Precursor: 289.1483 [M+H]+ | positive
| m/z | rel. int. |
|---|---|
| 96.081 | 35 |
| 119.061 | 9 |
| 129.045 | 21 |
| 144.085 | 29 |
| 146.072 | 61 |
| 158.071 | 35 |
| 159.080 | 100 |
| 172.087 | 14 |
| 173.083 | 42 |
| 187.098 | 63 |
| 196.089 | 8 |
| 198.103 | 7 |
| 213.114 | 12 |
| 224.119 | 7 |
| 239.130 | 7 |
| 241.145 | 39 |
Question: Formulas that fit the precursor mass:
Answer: C15H20N4S (+0.5 ppm), C10H23F2N2O3P (-1.4 ppm), C12H21FN4OS (-3.4 ppm), C9H22F2N4O2S (-7.4 ppm), C15H17FN4O (+8.3 ppm); 20 CHNOPSFCl formulas within 10 ppm
Question: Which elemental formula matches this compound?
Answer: C15H20N4S
Question: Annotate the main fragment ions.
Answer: 187.098 C10H11N4+, 159.080 C9H9N3+, 146.072 C8H8N3+
Question: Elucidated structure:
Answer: CSCC1CCCN1Cc1nc(N)c2ccccc2n1
Question: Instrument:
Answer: Bruker timsTOF Pro 2
Question: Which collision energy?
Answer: 40 eV
Question: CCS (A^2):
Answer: 165.5
